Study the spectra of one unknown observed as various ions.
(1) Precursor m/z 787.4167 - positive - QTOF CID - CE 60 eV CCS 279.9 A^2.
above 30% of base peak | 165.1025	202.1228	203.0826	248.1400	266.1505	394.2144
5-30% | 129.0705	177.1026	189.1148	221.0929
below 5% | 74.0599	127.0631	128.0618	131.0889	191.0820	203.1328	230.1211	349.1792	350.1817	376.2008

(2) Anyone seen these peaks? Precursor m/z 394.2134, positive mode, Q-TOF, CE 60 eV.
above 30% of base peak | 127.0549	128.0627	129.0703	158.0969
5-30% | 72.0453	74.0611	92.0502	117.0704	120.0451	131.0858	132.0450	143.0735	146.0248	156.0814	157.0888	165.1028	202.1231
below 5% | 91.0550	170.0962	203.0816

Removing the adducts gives 393.2047 from 787.4167 as [2M+H]+, 393.2061 from 394.2134 as [M+H]+.
1. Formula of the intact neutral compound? C23H27N3O3
2. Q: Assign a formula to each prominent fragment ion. from the [2M+H]+ precursor, 394.2144 C23H28N3O3+; 266.1505 C13H20N3O3+; 248.1400 C13H18N3O2+; 202.1228 C13H16NO+; 165.1025 C9H13N2O+
3. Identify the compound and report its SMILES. CN(C)C(=O)c1cccc(NC(=O)CN2CCOC3(CCc4ccccc43)C2)c1
